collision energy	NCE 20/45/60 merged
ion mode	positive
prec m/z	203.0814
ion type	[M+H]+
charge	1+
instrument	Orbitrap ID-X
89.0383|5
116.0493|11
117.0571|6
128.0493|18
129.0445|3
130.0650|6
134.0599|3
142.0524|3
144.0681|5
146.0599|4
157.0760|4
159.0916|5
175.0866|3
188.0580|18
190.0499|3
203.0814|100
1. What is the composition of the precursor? C11H11N2O2+
2. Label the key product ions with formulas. 188.0580 C10H8N2O2+, 159.0916 C10H11N2+, 144.0681 C9H8N2+, 130.0650 C9H8N+, 128.0493 C9H6N+
3. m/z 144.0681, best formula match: C9H8N2+
4. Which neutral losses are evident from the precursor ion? CH3 (a methyl radical) to 188.0580, CO2 (carbon dioxide) to 159.0916
5. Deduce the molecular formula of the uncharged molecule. C11H10N2O2
6. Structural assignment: c1ccc2nc(NC)cc(C(=O)O)c2c1
7. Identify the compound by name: 2-(methylamino)quinoline-4-carboxylic acid
